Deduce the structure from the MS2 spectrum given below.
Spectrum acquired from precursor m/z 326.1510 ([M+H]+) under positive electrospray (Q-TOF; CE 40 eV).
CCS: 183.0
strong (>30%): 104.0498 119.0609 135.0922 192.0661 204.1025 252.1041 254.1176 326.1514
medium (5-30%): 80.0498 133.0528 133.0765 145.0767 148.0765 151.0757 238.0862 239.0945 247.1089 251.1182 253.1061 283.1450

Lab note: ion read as [M+H]+, so M = 326.1510 - 1.0073 = 325.1437 Da.
Formula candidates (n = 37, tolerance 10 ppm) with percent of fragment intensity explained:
C15H20FN3O4 -0.2 ppm, 96%
C18H19N3O3 +3.3 ppm, 97%
C12H20N7O2P +6.5 ppm, 97%
C11H16FN9O2 +8.1 ppm, 97%
Candidate C18H19N3O3 preferred (+3.3 ppm, RDBE 11); candidates such as C12H20N7O2P achieve the same coverage only with more heteroatom kinds.
Fragment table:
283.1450 C17H19N2O2+, loss of isocyanic acid (CHNO)
254.1176 C16H16NO2+, loss of C2H4N2O
252.1041 C16H14NO2+, loss of C2H6N2O
204.1025 C12H14NO2+, loss of C6H6N2O
192.0661 C10H10NO3+, loss of C8H10N2
148.0765 C9H10NO+, loss of C9H10N2O2
135.0922 C8H11N2+, loss of C10H9NO3
119.0609 C7H7N2+, loss of C11H13NO3
104.0498 C7H6N+, loss of C11H14N2O3
Candidate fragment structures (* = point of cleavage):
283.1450 *C1CC(c2cccnc2)(N(*)C)Oc2cc(C)c(OC)cc21
254.1176 *C1CC(*)(c2cccnc2)Oc2cc(C)c(OC)cc21
252.1041 *C1CC(*)(c2cccnc2)Oc2cc(C)c(OC)cc21
Assigned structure COc1cc2c(cc1C)OC1(c3cccnc3)CC2NC(=O)N1C; molecular formula C18H19N3O3.
